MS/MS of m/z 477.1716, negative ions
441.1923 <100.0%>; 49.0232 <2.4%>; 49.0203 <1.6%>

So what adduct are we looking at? [M+Cl]-. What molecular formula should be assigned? C23H27FN4O4. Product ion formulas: 441.1923 C23H26FN4O4-. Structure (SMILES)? Cc1[nH]c(C=C2C(=O)Nc3ccc(F)cc32)c(C)c1C(=O)NCC(O)CN1CCOCC1. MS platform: Orbitrap ID-X. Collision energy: NCE 15.
